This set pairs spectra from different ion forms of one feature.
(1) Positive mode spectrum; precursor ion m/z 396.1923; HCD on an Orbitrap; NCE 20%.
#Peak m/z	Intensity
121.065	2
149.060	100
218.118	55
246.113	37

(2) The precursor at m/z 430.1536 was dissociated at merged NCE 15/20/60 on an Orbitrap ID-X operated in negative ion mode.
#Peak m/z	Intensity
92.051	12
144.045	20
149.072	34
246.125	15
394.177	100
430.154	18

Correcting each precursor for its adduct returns 395.1850 from 396.1923 as [M+H]+, 395.1842 from 430.1536 as [M+Cl]-.
1. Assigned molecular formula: C22H25N3O4
2. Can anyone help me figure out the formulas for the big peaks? from the [M+Cl]- precursor, 394.177 C22H24N3O4-, 246.125 C13H16N3O2-, 149.072 C8H9N2O-, 144.045 C9H6NO-, 92.051 C6H6N-
3. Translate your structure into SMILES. CCOc1ccccc1C(=O)N1CCCC1C(=O)Nc1cccc(C(=O)NC)c1
